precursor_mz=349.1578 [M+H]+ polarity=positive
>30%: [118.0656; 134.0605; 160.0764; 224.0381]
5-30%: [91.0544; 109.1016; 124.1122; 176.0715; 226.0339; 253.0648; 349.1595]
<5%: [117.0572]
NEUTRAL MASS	348.1508
CANDIDATE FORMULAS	C18H24N2O3S (-0.7 ppm), C15H22F2N2O5 (+2.4 ppm), C13H24F4N2O2S (+3.0 ppm), C16H23F3N2OS (+6.3 ppm), C20H22F2O3 (-9.1 ppm); 66 CHNOPSFCl formulas within 10 ppm
FORMULA	C18H24N2O3S
SMILES	CC(=O)N1CCc2cc(S(=O)(=O)NCCC3=CCCCC3)ccc21
INSTRUMENT	Bruker timsTOF Pro 2
COLLISION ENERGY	20/40/60 eV combined
CCS	183.8
